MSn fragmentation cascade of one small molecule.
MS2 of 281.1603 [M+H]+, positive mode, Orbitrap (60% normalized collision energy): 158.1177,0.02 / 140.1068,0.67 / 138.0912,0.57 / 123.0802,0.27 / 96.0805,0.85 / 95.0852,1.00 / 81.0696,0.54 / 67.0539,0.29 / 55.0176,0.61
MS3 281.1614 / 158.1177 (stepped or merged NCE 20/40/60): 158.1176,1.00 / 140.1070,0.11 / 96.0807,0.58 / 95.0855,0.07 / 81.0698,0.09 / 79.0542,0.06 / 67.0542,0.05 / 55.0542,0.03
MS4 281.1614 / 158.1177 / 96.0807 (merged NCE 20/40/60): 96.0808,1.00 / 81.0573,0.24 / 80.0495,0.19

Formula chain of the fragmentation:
C13H21N4O3+, minus C5H5N3O gives C8H16NO2+, minus C2H6O2 gives C6H10N+
What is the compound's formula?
C13H20N4O3
Report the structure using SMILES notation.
O=C(O)CCC1CCCN(C(=O)CCn2cncn2)C1
